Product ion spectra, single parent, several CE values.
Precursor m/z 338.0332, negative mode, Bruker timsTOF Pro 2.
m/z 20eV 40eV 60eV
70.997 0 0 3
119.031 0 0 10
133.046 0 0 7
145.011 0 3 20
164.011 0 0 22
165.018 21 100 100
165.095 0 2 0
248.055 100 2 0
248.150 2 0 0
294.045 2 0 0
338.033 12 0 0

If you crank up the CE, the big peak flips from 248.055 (C13H11FNOS-) to 165.018 (C9H6FS-).
What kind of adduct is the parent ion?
[M-H]-
Main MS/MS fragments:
248.055 C13H11FNOS-, 165.018 C9H6FS-, 164.011 C9H5FS-, 145.011 C9H5S-
Determine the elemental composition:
C15H14FNO3S2
Structural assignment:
Cc1c(C(=O)NC2(C(=O)O)CCSC2)sc2cccc(F)c12
